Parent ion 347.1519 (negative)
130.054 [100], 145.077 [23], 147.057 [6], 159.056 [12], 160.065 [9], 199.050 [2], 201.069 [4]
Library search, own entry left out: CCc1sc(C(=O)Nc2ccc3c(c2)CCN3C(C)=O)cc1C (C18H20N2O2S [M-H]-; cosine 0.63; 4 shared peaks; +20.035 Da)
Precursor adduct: [M-H]-
Possible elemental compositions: C15H23F3N4S (-1.1 ppm), C20H20N4O2 (+1.6 ppm), C18H25N2O3P (-3.2 ppm), C10H27ClFN6O2P (-4.0 ppm); 63 CHNOPSFCl formulas within 10 ppm
Predicted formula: C20H20N4O2
Assign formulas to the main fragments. 159.056 C9H7N2O-; 145.077 C9H9N2-; 130.054 C8H6N2-
Count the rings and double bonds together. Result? 13
Proposed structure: Cc1[nH]c(=O)c(C#N)c(C)c1CCC(=O)Nc1ccc2ccn(C)c2c1
Which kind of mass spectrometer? Bruker timsTOF Pro 2
CE: 60 eV
CCS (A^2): 180.7
